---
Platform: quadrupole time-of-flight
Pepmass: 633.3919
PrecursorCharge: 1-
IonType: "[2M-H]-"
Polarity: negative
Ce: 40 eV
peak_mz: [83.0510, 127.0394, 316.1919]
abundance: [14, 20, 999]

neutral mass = 317.1991
formula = C19H27NO3
fragments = 316.1919 C19H26NO3-
smiles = N1(C(=O)CC(C)CC(=O)O)CCc2ccc(C(C)(C)C)cc2C1
